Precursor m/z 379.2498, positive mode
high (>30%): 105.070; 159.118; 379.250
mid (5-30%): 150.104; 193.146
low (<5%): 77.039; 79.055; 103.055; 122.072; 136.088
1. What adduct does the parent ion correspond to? [M+H]+
2. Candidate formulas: C10H29F3N10O2 (-0.5 ppm), C23H30N4O (+1.5 ppm), C23H35FOS (+8.6 ppm), C15H31FN6O4 (+9.1 ppm); 29 CHNOPSFCl formulas within 10 ppm
3. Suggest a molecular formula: C23H30N4O
4. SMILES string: Cc1cccc(C2(C(=O)N3CCCN(c4ccc(C)nn4)CC3)CCCC2)c1
5. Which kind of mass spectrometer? Bruker timsTOF Pro 2
6. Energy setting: 20/40/60 eV combined
7. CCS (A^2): 186.1
